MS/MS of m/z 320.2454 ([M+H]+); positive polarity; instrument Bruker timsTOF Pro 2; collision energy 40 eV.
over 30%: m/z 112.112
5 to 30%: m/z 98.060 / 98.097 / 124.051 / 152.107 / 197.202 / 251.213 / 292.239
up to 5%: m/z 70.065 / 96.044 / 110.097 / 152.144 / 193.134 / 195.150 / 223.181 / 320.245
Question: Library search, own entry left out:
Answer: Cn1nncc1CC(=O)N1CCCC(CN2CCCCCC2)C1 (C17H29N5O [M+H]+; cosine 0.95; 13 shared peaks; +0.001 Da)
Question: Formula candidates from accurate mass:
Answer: C14H30FN5O2 (-0.7 ppm), C15H34N3O2P (-2.3 ppm), C17H29N5O (+2.9 ppm), C16H34ClN3O (-2.9 ppm), C17H37NS2 (+4.3 ppm); 7 CHNOPSFCl formulas within 10 ppm
Question: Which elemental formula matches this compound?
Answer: C17H29N5O
Question: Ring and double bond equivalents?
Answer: 6
Question: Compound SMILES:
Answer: c1(CC(=O)N2CCCC(CN3CCC(C)CC3)C2)cnnn1C
